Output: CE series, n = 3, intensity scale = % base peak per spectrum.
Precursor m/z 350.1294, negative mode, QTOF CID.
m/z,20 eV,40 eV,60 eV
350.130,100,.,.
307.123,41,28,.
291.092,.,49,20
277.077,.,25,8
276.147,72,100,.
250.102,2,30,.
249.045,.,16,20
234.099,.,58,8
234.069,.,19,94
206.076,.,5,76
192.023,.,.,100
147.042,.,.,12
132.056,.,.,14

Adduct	[M-H]-
Fragments	307.123 C14H19N4O2S-, 291.092 C13H15N4O2S-, 277.077 C12H13N4O2S-, 249.045 C10H9N4O2S-
Formula	C15H21N5O3S
Smiles	CCCn1c(=O)n(C)c(=O)c2c(SCC(N)=O)nc(C(C)C)nc21
